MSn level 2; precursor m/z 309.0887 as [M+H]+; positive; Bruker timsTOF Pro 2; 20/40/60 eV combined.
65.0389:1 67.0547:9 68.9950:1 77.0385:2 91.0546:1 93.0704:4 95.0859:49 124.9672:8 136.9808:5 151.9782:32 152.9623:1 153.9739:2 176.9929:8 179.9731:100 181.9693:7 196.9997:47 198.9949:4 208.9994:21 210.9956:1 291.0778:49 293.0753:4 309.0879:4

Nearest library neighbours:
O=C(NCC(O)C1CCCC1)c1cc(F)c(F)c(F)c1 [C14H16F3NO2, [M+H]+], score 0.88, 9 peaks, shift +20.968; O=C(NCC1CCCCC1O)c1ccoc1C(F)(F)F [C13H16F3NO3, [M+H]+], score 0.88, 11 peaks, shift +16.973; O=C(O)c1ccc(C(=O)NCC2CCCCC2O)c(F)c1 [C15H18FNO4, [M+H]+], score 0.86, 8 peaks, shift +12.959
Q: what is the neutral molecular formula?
C12H15F3N2O2S
Annotated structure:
O=C(NCC1CCCCC1O)c1ncsc1C(F)(F)F
